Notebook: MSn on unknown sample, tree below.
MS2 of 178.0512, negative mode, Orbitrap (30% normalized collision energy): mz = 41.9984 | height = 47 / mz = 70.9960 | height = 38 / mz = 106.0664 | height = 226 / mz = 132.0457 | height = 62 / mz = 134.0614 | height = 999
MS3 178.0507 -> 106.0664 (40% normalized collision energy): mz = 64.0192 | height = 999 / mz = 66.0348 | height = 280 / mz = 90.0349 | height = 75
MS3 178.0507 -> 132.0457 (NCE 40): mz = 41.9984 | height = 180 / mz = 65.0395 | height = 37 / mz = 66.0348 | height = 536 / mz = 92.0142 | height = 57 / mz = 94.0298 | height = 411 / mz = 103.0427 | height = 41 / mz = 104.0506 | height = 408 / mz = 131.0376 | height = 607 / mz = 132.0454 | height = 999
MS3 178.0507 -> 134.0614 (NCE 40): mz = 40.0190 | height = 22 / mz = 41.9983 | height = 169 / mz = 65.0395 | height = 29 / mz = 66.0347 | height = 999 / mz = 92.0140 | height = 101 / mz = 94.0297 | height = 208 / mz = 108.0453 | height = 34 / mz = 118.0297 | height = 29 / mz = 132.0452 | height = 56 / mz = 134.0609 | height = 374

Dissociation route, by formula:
C9H8NO3- -(C2O3)-> C7H8N-
C9H8NO3- -(CH2O2)-> C8H6NO-
C9H8NO3- -(CO2)-> C8H8NO-
Name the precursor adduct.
[M-H]-
What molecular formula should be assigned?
C9H9NO3
Structure, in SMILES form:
C(=O)(O)c1cc(C2CC2)[nH]c(=O)c1
Can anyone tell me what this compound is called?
6-cyclopropyl-2-oxo-1,2-dihydropyridine-4-carboxylic acid
